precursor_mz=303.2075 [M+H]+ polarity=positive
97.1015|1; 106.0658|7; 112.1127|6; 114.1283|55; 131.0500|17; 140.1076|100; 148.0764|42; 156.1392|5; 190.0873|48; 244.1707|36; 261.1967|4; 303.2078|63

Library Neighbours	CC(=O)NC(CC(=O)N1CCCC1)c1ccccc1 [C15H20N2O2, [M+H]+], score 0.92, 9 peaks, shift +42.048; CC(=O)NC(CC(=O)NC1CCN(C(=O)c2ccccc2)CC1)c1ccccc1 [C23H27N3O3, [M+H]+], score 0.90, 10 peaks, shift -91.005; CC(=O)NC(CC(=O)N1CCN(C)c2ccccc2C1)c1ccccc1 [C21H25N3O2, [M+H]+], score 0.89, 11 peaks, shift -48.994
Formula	C18H26N2O2
Precursor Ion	C18H27N2O2+
Fragments	244.1707 C16H22NO+; 190.0873 C11H12NO2+; 148.0764 C9H10NO+; 140.1076 C8H14NO+; 131.0500 C9H7O+; 114.1283 C7H16N+; 112.1127 C7H14N+; 106.0658 C7H8N+
Smiles	CC(=O)NC(CC(=O)N1CCCCCCC1)c1ccccc1
Instrument	Bruker timsTOF Pro 2
Collision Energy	20 eV
Ccs	174.1
